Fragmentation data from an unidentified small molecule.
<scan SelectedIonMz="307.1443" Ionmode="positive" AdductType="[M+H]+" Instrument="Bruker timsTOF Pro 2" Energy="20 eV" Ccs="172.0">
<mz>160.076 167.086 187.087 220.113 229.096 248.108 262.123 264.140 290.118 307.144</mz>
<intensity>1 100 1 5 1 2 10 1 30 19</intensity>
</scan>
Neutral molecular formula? C19H18N2O2
Write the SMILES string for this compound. c1(C(CC(=O)Nc2cnoc2C)c2ccccc2)ccccc1
